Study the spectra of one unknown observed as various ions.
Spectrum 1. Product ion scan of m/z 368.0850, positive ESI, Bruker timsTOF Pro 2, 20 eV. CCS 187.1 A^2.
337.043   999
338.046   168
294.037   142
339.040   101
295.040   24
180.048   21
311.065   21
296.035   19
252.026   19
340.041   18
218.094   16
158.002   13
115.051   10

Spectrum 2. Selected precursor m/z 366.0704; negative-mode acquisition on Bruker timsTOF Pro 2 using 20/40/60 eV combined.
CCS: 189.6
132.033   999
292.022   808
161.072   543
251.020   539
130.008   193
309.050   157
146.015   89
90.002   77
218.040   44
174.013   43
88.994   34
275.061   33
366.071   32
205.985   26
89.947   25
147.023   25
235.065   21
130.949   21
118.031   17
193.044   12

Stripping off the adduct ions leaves 367.0777 from 368.0850 as [M+H]+; 367.0777 from 366.0704 as [M-H]-.
Formula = C14H17N5O3S2
Fragments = from the [M+H]+ precursor, 337.043 C13H13N4O3S2+, 294.037 C12H12N3O2S2+
Smiles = CCOc1ccccc1Nc1nnc(SCC(=O)NC(=O)NC)s1
Name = 1-[2-({5-[(2-ethoxyphenyl)amino]-1,3,4-thiadiazol-2-yl}sulfanyl)acetyl]-3-methylurea
